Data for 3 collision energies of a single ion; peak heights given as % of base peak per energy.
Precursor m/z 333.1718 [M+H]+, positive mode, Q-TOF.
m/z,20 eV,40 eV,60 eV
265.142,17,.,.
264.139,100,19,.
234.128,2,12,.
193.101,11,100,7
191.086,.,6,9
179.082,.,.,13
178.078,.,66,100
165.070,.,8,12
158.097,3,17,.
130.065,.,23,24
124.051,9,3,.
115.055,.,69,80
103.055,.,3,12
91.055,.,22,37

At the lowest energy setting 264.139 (C18H18NO+) is the base peak; at the highest, 178.078 (C14H10+) is.
Which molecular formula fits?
C20H20N4O
Predicted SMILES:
O=C(CCn1ccnn1)N1CCc2ccccc2C1c1ccccc1
